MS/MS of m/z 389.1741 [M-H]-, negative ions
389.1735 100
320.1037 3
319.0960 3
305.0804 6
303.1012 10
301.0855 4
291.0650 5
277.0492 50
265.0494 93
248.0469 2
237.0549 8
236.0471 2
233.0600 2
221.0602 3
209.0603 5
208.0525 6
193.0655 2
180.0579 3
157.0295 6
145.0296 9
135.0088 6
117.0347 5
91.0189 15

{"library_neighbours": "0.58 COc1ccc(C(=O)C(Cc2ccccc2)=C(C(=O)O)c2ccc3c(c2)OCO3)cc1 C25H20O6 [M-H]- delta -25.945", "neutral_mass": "390.1831", "candidate_formulas": "C15H32F2N2O3S2 (-2.2 ppm), C12H29Cl2FN8O (-3.0 ppm), C14H32Cl2N4O4 (+3.4 ppm), C13H27ClN10S (-4.0 ppm), C25H26O4 (-4.4 ppm); 55 CHNOPSFCl formulas within 5 ppm", "formula": "C25H26O4", "np_class": "Shikimates and Phenylpropanoids / Isoflavonoids", "name": "Corylifol A", "smiles": "CC(C)=CCCC(C)=CCc1cc(-c2coc3cc(O)ccc3c2=O)ccc1O", "main_family": "Fabaceae", "instrument": "Orbitrap ID-X, MSn scans merged into one pseudo-MS2", "collision_energy": "merged NCE 20/40/45/60"}
